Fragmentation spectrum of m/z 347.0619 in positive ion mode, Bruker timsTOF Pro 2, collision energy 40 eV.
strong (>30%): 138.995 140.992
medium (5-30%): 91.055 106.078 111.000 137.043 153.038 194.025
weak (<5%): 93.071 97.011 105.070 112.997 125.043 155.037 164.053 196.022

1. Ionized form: [M+H]+
2. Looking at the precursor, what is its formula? C17H16ClN2O2S+
3. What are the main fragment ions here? 153.038 C8H9OS+; 137.043 C8H9S+; 111.000 C6H4Cl+; 106.078 C8H10+; 91.055 C7H7+
4. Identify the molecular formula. C17H15ClN2O2S
5. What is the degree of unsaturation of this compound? 11
6. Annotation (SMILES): Cc1ccc(S(=O)Cc2noc(-c3ccc(Cl)cc3)n2)cc1C
7. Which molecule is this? 5-(4-chlorophenyl)-3-[(3,4-dimethylbenzenesulfinyl)methyl]-1,2,4-oxadiazole
